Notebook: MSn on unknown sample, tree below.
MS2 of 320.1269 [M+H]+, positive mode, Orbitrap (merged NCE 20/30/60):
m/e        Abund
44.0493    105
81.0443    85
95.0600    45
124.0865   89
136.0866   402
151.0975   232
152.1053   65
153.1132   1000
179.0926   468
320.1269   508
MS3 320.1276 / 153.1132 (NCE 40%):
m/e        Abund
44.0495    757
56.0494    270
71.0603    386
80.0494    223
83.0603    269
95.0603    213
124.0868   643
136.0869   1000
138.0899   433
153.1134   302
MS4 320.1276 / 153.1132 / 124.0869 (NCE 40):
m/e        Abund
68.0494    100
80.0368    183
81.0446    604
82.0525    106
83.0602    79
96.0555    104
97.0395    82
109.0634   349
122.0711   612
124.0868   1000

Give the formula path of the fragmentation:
C15H19ClN5O+, minus C8H6ClNO gives C7H13N4+, minus CH3N gives C6H10N3+
Based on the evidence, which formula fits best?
C15H18ClN5O
Compound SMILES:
Cc1ccc(NC(=O)NCc2ccnc(N(C)C)n2)cc1Cl
